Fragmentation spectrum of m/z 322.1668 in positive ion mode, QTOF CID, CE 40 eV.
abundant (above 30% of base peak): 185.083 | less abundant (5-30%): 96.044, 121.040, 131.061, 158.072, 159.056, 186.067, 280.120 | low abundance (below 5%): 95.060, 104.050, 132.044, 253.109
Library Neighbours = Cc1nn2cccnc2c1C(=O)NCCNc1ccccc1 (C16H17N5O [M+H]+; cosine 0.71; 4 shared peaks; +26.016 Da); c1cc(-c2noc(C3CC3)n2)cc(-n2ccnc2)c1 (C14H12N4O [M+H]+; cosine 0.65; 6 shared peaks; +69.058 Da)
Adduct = [M+H]+
Formula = C18H19N5O
Neutral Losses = C3H6 (propene) to 280.120
Smiles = O=C(c1ccc(-n2cncn2)c(C)c1)N(c1cccnc1)C(C)C
Name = 3-methyl-N-(propan-2-yl)-N-(pyridin-3-yl)-4-(1H-1,2,4-triazol-1-yl)benzamide
